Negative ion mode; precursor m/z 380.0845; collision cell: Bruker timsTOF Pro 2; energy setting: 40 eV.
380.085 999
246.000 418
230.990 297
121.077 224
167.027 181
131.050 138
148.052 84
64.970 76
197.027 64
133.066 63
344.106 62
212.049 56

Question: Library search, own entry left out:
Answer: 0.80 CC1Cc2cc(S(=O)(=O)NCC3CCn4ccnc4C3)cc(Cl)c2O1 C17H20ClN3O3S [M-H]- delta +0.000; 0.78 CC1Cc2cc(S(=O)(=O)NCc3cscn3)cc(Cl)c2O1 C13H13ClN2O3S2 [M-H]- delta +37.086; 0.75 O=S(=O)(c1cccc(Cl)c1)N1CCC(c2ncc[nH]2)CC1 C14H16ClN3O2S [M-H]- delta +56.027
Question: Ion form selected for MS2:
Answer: [M-H]-
Question: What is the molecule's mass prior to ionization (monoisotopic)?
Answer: 381.0914
Question: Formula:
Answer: C17H20ClN3O3S
Question: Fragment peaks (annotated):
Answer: 246.000 C9H9ClNO3S-, 230.990 C9H8ClO3S-, 121.077 C7H9N2-
Question: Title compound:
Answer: 7-chloro-N-({5H,6H,7H,8H-imidazo[1,2-a]pyridin-6-yl}methyl)-2-methyl-2,3-dihydro-1-benzofuran-5-sulfonamide
Question: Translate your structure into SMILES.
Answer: CC1Cc2cc(S(=O)(=O)NCC3CCc4nccn4C3)cc(Cl)c2O1
